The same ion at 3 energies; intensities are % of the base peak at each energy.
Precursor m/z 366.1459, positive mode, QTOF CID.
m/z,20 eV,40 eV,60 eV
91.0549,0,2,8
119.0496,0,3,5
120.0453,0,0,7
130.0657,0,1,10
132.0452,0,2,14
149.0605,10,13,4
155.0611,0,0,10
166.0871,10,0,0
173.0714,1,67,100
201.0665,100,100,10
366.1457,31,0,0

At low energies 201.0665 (C11H9N2O2+) dominates the spectrum; 173.0714 (C10H9N2O+) does so at high energies.
1. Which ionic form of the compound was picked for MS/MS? [M+H]+
2. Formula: C20H19N3O4
3. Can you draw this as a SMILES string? O=C(CCc1nc2ccccc2c(=O)[nH]1)NCCc1ccc2c(c1)OCO2
